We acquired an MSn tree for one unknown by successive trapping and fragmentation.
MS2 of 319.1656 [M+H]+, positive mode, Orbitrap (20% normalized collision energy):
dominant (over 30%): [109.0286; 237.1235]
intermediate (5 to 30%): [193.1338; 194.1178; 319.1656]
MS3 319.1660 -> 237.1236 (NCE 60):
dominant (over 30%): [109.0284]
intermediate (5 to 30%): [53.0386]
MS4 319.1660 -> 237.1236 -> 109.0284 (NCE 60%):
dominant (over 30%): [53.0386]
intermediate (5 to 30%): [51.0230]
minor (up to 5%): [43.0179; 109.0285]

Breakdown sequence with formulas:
C17H23N2O4+ -(C5H6O)-> C12H17N2O3+ -(C6H12N2O)-> C6H5O2+
FORMULA	C17H22N2O4
SMILES	c1(C(=O)NCC(C)(C)CNC(=O)c2ccc(C)o2)ccc(C)o1
